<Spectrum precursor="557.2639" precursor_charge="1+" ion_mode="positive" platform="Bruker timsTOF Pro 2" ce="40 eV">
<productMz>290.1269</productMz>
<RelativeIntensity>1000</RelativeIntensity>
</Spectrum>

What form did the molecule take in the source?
[2M+Na]+
Based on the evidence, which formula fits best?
C16H17N3O
Which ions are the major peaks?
290.1269 C16H17N3NaO+
